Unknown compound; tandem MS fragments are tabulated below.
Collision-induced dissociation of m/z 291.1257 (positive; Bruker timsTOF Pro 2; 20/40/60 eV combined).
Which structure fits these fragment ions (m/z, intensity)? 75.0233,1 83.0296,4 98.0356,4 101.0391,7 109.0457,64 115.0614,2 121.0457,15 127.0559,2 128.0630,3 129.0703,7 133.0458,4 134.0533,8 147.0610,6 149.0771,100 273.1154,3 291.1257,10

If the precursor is [M+H]+, then M = 291.1257 - 1.0073 = 290.1184 Da.
Of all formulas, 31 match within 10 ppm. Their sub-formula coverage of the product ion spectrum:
C14H15FN4O2 +1.8 ppm, 100%
C11H16F2N4O3 -2.1 ppm, 90%
C12H20FN2O3P -3.9 ppm, 86%
C11H19FN4O2S -9.8 ppm, 88%
Fragment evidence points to C14H15FN4O2; deviation +1.8 ppm, 9 rings plus double bonds.
Breaking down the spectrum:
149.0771 C10H10F+, loss of C4H6N4O2
134.0533 C9H7F+, loss of C5H9N4O2
121.0457 C8H6F+, loss of C6H10N4O2
109.0457 C7H6F+, loss of C7H10N4O2; fluorobenzyl
101.0391 C8H5+, loss of C6H11FN4O2
Bond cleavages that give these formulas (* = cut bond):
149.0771 *C1(c2cccc(F)c2)CCC1
Everything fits C(=O)(NCc1n[nH]c(=O)[nH]1)C1(c2cccc(F)c2)CCC1, a C14H15FN4O2 molecule.
